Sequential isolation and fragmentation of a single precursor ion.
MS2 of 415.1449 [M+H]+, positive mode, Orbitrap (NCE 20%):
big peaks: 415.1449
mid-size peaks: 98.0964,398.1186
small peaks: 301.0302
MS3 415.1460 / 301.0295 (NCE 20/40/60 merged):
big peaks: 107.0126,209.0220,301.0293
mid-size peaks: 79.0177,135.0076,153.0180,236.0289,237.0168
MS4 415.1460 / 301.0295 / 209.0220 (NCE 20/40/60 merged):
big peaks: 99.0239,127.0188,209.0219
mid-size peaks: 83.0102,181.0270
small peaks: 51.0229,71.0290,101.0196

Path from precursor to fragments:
C17H21F6N2O3+, minus C6H14N2 gives C11H7F6O3+
formula	C17H20F6N2O3
class	Benzene and substituted derivatives / Benzoic acids and derivatives
smiles	O=C(NCC1CCCCN1)c1cc(OCC(F)(F)F)ccc1OCC(F)(F)F
name	flecainide
